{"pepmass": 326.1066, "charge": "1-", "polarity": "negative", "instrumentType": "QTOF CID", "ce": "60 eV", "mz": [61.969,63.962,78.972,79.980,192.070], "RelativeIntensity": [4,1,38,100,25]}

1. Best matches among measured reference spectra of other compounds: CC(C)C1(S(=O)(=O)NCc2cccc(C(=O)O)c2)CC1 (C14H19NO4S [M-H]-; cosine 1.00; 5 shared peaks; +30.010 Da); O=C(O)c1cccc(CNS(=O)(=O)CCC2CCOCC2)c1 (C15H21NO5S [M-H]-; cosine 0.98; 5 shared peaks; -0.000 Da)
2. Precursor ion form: [M-H]-
3. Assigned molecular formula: C15H21NO5S
4. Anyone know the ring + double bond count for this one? 6
5. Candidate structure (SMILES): O=C(O)c1ccc(CNS(=O)(=O)CCC2CCOCC2)cc1
